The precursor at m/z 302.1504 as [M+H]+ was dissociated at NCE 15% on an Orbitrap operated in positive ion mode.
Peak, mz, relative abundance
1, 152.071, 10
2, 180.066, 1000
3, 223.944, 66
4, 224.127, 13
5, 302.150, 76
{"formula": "C16H19N3O3", "precursor_ion": "C16H20N3O3+", "fragments": "180.066 C9H10NO3+", "smiles": "C(CNC(=O)Cn1cc(OC)c(=O)cc1C)c1ccccn1"}
